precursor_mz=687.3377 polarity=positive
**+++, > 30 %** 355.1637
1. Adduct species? [2M+Na]+
2. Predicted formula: C18H24N2O4
3. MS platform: Bruker timsTOF Pro 2
4. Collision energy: 40 eV
5. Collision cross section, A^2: 261.2
